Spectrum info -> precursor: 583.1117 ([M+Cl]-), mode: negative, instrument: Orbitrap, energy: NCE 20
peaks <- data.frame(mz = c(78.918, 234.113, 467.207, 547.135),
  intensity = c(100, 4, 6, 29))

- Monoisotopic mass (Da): 548.1423
- Which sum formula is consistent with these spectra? C28H29BrN4O3
- Which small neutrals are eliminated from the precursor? ClH (hydrogen chloride) to 547.135
- Name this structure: Zaurategrast ethyl ester
- Top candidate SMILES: CCOC(=O)C(Cc1ccc(Nc2nccc3ccncc23)cc1)NC1=C(Br)C(=O)C12CCCCC2
